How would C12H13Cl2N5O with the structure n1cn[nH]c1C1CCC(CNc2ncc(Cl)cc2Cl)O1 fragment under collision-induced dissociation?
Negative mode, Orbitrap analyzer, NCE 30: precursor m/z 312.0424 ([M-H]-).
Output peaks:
> 30 %: 108.0562 | 5–30 %: 160.9673 202.9778 312.0418 | ≤ 5 %: 68.0249 94.0406 96.0198 294.0315
